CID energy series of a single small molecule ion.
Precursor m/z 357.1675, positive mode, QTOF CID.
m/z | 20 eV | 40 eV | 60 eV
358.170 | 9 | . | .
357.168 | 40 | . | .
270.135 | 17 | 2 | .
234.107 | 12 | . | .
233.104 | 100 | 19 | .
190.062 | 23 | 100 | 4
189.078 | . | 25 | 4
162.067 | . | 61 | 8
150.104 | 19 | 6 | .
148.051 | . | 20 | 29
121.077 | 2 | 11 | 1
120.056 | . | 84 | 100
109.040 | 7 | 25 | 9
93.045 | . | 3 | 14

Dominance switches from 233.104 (C11H13N4O2+) to 120.056 (C6H6N3+) across the collision energy range.
Adduct	[M+H]+
Formula	C17H20N6O3
Smiles	Cc1oc(-c2cnn(C)c2)nc1C(=O)N1CCOC(c2cnn(C)c2)C1
